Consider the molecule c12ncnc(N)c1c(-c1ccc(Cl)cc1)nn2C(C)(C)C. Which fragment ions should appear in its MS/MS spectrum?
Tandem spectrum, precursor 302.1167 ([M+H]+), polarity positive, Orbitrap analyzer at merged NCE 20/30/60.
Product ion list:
<5%:
211.0617 204.0325 183.0793 174.0107
5-30%:
229.0278 [C11H6ClN4+] 219.0435
>30%:
302.1177 [C15H17ClN5+] 246.0545 [C11H9ClN5+]
